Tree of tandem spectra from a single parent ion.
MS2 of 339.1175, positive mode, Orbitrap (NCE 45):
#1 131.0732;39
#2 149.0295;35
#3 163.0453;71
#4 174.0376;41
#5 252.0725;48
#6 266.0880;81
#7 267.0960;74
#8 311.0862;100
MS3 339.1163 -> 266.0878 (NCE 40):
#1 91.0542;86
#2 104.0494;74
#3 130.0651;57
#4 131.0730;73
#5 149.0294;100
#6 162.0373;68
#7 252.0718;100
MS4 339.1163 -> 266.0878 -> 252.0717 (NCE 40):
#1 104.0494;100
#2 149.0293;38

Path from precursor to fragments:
C19H19N2O2S+ -(C3H5O2)-> C16H14N2S+ -(CH2)-> C15H12N2S+
Which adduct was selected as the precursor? [M+H]+. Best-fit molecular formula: C19H18N2O2S. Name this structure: Neuropathiazol. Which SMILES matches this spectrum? CCOC(=O)c1ccc(N(C)c2csc(-c3ccccc3)n2)cc1.
